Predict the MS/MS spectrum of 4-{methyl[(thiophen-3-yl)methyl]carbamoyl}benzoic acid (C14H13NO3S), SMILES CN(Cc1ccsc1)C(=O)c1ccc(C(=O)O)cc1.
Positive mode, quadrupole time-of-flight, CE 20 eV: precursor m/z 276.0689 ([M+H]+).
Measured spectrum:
strong (>30%): 97.0108 [C5H5S+] 149.0237 [C8H5O3+]
medium (5-30%): 99.0069 276.0695 [C14H14NO3S+]
weak (<5%): 192.0663 [C10H10NO3+]
